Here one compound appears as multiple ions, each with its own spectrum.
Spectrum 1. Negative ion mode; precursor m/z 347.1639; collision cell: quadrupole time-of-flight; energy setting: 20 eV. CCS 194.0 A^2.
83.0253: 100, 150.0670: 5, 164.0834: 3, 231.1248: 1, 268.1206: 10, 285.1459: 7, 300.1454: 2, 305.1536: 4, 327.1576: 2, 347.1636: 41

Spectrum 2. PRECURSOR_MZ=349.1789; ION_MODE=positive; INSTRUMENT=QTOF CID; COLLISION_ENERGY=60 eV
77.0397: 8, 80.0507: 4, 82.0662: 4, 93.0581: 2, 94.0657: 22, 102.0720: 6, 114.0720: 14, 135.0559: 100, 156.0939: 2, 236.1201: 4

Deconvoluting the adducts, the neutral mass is 348.1712 from 347.1639 as [M-H]-, 348.1716 from 349.1789 as [M+H]+.
Anyone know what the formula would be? C16H21FN6O2. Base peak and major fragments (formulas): from the [M+H]+ precursor, 236.1201 C12H15FN3O+, 114.0720 C6H9FN+, 102.0720 C5H9FN+, 82.0662 C5H8N+. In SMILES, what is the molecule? Cc1nc(CN2CC(F)CC2CNC(=O)c2n[nH]c3c2CCC3)no1.
